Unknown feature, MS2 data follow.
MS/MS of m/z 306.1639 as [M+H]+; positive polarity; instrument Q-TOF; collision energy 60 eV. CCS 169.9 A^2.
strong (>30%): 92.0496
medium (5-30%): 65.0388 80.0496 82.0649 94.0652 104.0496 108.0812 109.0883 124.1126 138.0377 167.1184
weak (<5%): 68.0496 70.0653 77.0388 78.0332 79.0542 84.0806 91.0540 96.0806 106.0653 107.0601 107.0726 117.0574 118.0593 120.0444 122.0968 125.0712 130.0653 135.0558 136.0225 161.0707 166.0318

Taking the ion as [M+H]+, the neutral mass is 306.1639 - 1.0073 = 305.1566 Da.
There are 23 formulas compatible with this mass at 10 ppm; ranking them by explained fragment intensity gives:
C16H23N3OS +1.4 ppm, 99%
C9H20FN9S +6.5 ppm, 97%
C13H24FN3O2S -2.3 ppm, 92%
C16H20FN3O2 +8.7 ppm, 92%
C11H18F3N7 -3.1 ppm, 91%
C16H23N3OS and C9H20FN9S explain the fragments about equally well. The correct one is C16H23N3OS (+1.4 ppm, RDBE 7).
The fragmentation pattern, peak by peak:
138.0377 C7H8NS+, loss of C9H16N2O
124.1126 C8H14N+, loss of C8H10N2OS
109.0883 C7H11N+, loss of C9H13N2OS
108.0812 C7H10N+, loss of C9H14N2OS
94.0652 C6H8N+, loss of C10H16N2OS
92.0496 C6H6N+, loss of C10H18N2OS
65.0388 C5H5+, loss of C11H19N3OS
Substructure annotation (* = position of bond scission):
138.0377 *c1ncccc1CSC
124.1126 *C1CN(C2CC2)CC1C
109.0883 *C1CN(C2CC2)CC1*
108.0812 *C1CN(C2CC2)CC1*
Everything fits CSCc1cccnc1C(=O)NC1CN(C2CC2)CC1C, a C16H23N3OS molecule.
